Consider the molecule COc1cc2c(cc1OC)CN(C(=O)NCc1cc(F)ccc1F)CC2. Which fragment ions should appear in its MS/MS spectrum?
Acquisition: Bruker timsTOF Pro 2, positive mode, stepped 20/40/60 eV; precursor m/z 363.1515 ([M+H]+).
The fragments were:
# High (over 30%)
150.0682, 165.0917, 194.1185, 363.1517
# Mid (5 to 30%)
105.0701, 121.0652, 127.0358, 134.0723, 135.0446, 146.0681, 147.0689, 162.0921, 163.0990, 177.0902, 179.0949, 220.0975
Collision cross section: 188.9
